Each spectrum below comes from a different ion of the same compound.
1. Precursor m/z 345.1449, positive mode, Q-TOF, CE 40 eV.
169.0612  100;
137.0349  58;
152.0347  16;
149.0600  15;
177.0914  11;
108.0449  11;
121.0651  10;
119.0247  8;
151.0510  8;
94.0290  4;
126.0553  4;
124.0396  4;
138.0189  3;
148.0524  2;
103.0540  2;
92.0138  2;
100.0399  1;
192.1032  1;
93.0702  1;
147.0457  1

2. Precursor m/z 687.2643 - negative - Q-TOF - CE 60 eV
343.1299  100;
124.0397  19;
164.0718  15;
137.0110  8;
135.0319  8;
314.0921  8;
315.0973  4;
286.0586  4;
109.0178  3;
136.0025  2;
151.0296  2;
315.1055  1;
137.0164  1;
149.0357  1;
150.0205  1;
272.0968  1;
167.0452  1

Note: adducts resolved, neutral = 344.1376 from 345.1449 as [M+H]+, 344.1358 from 687.2643 as [2M-H]-.
{"formula": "C18H20N2O5", "fragments": "from the [M+H]+ precursor, 177.0914 C11H13O2+; 169.0612 C7H9N2O3+; 152.0347 C7H6NO3+; 149.0600 C9H9O2+; 137.0349 C6H5N2O2+", "smiles": "CCOc1ccc2c(c1)C(NC(=O)c1c[nH]c(=O)cc1OC)CCO2", "name": "N-(6-ethoxy-3,4-dihydro-2H-1-benzopyran-4-yl)-4-methoxy-6-oxo-1,6-dihydropyridine-3-carboxamide"}
